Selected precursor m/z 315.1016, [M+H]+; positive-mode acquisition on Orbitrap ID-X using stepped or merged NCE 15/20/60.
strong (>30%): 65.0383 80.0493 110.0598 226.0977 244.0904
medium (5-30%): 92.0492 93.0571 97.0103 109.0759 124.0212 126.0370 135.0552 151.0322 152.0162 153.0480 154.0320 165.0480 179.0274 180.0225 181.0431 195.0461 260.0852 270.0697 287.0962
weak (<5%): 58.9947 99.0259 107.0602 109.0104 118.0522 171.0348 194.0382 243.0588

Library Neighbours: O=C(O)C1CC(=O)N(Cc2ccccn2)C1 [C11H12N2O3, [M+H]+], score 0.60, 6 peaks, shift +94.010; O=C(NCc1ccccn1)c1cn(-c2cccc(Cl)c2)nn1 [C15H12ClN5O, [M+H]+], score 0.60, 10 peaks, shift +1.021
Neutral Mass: 314.0950
Candidate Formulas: C14H14N6OS (-2.1 ppm), C13H18N2O5S (+2.2 ppm), C11H20F2N2O2S2 (+2.9 ppm), C12H20ClFO6 (+3.4 ppm), C16H23ClS2 (+4.3 ppm); 32 CHNOPSFCl formulas within 5 ppm
Formula: C14H14N6OS
Precursor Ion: C14H15N6OS+
Smiles: c1ccnc(CNC(=O)c2c(-n3cnnn3)sc(C)c2C)c1
